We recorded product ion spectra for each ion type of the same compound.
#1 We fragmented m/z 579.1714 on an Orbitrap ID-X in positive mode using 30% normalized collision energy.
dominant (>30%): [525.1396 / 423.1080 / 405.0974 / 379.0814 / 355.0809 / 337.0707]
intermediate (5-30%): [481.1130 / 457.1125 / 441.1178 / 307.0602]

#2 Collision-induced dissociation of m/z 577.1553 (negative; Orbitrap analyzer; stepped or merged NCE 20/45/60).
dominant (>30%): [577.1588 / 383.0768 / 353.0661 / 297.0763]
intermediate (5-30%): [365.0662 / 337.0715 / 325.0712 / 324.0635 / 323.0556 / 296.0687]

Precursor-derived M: 578.1641 from 579.1714 as [M+H]+; 578.1626 from 577.1553 as [M-H]-.
- Molecular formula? C27H30O14
- Assigned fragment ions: from the [M+H]+ precursor, 525.1396 C27H25O11+; 423.1080 C23H19O8+; 405.0974 C23H17O7+; 379.0814 C21H15O7+; 337.0707 C19H13O6+
- Compound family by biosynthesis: Shikimates and Phenylpropanoids; Flavonoids
- Give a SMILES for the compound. CC1OC(c2c(O)c(C3OC(CO)C(O)C(O)C3O)c3oc(-c4ccc(O)cc4)cc(=O)c3c2O)C(O)C(O)C1O
- Known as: Isoviolanthin
